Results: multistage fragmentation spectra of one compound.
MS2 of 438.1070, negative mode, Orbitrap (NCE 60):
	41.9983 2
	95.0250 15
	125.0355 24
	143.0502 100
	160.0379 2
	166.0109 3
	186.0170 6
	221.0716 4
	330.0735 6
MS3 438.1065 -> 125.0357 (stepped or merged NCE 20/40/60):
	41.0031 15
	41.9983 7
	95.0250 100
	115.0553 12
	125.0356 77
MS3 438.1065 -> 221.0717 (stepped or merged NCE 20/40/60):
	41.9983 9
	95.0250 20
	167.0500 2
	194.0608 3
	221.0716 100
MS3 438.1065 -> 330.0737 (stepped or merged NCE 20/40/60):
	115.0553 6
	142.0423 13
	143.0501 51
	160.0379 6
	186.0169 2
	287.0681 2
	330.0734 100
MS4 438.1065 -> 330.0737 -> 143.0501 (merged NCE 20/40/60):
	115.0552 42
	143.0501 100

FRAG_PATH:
C23H15F3N3O3- -(C18H10F3NO)-> C5H5N2O2-
C23H15F3N3O3- -(C9H6F3NO2)-> C14H9N2O-
1. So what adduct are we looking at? [M-H]-
2. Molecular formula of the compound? C23H16F3N3O3
3. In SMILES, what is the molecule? O=C(Nc1cccc(C(F)(F)F)c1)c1cccc2cc(Oc3cc(CO)ncn3)ccc12
